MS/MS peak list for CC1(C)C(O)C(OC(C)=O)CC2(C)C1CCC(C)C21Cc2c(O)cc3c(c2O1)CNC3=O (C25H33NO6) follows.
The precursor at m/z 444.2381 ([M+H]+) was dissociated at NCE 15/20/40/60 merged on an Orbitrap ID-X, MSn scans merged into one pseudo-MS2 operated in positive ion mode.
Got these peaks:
intense (>30%): 178.0502 [C9H8NO3+] 384.2173 [C23H30NO4+]. moderate (5-30%): 122.0237 [C6H4NO2+] 444.2382 [C25H34NO6+] 150.0550 [C8H8NO2+] 366.2066 [C23H28NO3+]. faint (<5%): 160.0394 [C9H6NO2+] 187.0757 [C12H11O2+] 230.0816 [C13H12NO3+] 189.1643 [C14H21+] 107.0855 [C8H11+] 216.0661 [C12H10NO3+] 133.1013 [C10H13+] 175.1484 [C13H19+].
